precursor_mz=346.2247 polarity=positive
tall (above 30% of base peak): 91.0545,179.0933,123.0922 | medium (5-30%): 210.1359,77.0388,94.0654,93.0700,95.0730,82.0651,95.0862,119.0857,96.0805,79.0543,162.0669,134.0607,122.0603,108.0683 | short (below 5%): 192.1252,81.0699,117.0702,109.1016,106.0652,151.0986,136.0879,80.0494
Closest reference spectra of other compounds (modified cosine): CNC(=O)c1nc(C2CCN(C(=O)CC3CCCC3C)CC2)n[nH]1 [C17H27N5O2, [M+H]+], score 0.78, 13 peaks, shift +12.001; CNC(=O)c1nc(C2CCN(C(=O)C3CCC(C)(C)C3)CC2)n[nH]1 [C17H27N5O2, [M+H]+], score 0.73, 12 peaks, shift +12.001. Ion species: [M+H]+. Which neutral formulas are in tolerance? C17H32ClN3O2 (-2.6 ppm), C18H27N5O2 (+2.7 ppm), C17H31NO6 (+6.6 ppm); 18 CHNOPSFCl formulas within 10 ppm. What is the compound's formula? C18H27N5O2. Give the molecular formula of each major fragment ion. 210.1359 C9H16N5O+, 179.0933 C8H11N4O+, 91.0545 C7H7+. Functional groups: amide, piperidine. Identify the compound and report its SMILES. CNC(=O)c1nc(C2CCN(C(=O)C3CC3C3CCCC3)CC2)n[nH]1. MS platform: Bruker timsTOF Pro 2. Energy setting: 60 eV. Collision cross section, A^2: 181.9.
